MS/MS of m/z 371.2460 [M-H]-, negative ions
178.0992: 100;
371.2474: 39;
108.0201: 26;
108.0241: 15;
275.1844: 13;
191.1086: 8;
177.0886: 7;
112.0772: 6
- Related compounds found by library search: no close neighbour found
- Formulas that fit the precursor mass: C21H32N4O2 (+2.0 ppm), C20H37ClN2O2 (-2.9 ppm), C16H33ClN8 (+4.3 ppm), C16H32F4N4O (+5.5 ppm); 25 CHNOPSFCl formulas within 10 ppm
- Elemental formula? C21H32N4O2
- Which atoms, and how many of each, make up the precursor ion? C21H31N4O2-
- Annotated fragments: 178.0992 C9H12N3O-; 112.0772 C6H10NO-; 108.0201 C4H2N3O-
- Compound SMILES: O=C(CC1CCC1)Nc1cnn(CC2CCCCN2C(=O)CC2CCC2)c1
- Instrument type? Bruker timsTOF Pro 2
- Which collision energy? 40 eV
- Collision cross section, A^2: 200.9
